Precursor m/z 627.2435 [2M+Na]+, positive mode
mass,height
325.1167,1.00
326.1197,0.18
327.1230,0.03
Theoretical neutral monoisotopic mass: 302.1267. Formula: C16H18N2O4. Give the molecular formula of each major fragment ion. 325.1167 C16H18N2NaO4+. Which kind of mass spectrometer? Bruker timsTOF Pro 2. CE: 20 eV. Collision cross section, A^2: 241.7.
